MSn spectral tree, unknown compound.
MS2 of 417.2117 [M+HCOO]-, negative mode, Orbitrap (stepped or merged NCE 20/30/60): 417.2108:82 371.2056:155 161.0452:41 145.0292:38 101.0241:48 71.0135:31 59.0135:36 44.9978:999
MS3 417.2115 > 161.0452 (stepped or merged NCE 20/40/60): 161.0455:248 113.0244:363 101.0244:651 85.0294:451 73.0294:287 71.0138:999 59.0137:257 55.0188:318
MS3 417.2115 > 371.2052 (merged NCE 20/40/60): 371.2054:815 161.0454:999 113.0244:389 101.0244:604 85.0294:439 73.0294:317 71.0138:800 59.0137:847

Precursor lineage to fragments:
C20H33O9- -(C14H24O4)-> C6H9O5-
C20H33O9- -(CH2O2)-> C19H31O7-
Give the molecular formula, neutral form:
C19H32O7
What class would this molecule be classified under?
Fatty acyl glycosides
Tentative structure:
CC1=CC(=O)CC(C)(C)C1CCC(C)OC1OC(CO)C(O)C(O)C1O
Which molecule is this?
3,5,5-Trimethyl-4-[3-(beta-D-glucopyranosyloxy)butyl]-2-cyclohexene-1-one
Literature-reported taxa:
Epimedium sagittatum, Epimedium grandiflorum
